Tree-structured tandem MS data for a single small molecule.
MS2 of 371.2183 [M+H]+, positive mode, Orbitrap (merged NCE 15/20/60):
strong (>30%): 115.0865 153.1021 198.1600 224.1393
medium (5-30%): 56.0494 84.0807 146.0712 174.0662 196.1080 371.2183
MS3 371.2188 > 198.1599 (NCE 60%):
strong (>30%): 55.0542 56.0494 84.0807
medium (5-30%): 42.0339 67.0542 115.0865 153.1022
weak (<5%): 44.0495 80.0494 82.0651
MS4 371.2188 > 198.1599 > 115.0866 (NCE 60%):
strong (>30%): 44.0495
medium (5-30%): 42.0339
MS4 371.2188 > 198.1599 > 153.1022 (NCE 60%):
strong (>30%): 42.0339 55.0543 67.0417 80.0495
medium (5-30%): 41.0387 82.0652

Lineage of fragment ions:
C19H27N6O2+ -(C9H7N3O)-> C10H20N3O+ -(C5H9N)-> C5H11N2O+
C19H27N6O2+ -(C9H7N3O)-> C10H20N3O+ -(C2H7N)-> C8H13N2O+
formula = C19H26N6O2
smiles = C(=O)(Nc1ccc(C)c2cn[nH]c12)N1CCC(N2CCN(CC)C2=O)CC1
